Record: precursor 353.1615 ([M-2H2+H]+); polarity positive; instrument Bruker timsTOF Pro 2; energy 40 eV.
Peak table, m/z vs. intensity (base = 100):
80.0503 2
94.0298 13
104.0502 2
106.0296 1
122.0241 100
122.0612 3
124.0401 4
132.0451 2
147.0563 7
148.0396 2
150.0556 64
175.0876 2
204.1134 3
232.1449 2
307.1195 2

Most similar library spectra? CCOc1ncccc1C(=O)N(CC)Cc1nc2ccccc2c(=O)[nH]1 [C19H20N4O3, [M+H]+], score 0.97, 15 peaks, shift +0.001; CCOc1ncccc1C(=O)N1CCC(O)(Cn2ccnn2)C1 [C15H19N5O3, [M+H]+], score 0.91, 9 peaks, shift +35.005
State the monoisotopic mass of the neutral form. 356.1848
Candidate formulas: C10H26FN8O3P (+1.6 ppm), C19H24N4O3 (+1.9 ppm), C15H28F3N2O2P (+4.1 ppm), C14H30F2N4S2 (-6.9 ppm); 50 CHNOPSFCl formulas within 10 ppm
What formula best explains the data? C19H24N4O3
Total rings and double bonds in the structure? 10
Tentative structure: CCc1occc1C(=O)NC1CCC(=O)N(C2CC2)C1c1ccnn1C
